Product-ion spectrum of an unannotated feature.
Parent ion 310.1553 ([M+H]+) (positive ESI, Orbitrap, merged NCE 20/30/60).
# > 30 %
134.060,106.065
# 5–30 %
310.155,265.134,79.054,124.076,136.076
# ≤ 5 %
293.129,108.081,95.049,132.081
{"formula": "C18H19N3O2", "smiles": "Cc1ccc(C(=O)N2Cc3ccccc3CC2C(N)=O)c(C)n1"}
